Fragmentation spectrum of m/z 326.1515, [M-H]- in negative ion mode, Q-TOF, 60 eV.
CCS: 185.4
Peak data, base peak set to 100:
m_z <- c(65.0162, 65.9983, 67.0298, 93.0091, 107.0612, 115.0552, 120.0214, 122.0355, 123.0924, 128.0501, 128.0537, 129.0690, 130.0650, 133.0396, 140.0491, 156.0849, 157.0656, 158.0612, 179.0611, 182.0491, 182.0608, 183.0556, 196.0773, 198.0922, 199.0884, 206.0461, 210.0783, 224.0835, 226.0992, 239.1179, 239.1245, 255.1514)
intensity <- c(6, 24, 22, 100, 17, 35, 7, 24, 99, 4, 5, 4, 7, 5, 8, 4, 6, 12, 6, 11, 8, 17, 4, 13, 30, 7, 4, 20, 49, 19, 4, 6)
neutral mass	327.1583
precursor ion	C18H20N3O3-
fragments	226.0992 C13H12N3O-, 123.0924 C7H11N2-, 115.0552 C9H7-, 93.0091 C4HN2O-, 65.9983 C3NO-
formula	C18H21N3O3
smiles	CC(C)(C)n1cc(C(=O)N2Cc3ccccc3CC2C(=O)O)cn1
name	2-(1-tert-butyl-1H-pyrazole-4-carbonyl)-1,2,3,4-tetrahydroisoquinoline-3-carboxylic acid
